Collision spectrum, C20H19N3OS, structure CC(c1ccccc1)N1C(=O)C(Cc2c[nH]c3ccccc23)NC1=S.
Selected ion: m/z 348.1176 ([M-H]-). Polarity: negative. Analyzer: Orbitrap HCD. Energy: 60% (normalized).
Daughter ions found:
strong (>30%): 57.9751 112.9810
medium (5-30%): 167.0608 218.0513
weak (<5%): 71.9908
